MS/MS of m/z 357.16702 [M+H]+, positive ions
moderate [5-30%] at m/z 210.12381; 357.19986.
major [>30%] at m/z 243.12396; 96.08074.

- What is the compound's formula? C17H20N6O3
- Give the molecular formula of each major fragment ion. 243.12396 C13H15N4O+; 210.12381 C10H16N3O2+; 96.08074 C6H10N+
- SMILES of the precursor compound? COCc1noc(C2CCCCN2Cc2nc(-c3ccccn3)no2)n1
- Proposed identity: 2-[5-({2-[3-(METHOXYMETHYL)-1,2,4-OXADIAZOL-5-YL]PIPERIDIN-1-YL}METHYL)-1,2,4-OXADIAZOL-3-YL]PYRIDINE
- Which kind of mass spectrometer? Orbitrap ID-X
- CE: NCE 20%
